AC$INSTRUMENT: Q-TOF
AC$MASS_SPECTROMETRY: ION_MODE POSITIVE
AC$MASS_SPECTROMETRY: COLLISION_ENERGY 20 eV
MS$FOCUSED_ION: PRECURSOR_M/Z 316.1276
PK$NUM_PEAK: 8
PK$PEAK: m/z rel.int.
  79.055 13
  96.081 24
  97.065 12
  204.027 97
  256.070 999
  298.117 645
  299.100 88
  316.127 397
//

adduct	[M+H]+
formula	C14H16F3N3O2
precursor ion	C14H17F3N3O2+
neutral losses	H3N (ammonia) to 299.100, H2O (water) to 298.117
smiles	NC12CCC1CN(C(=O)c1cccn(CC(F)(F)F)c1=O)C2
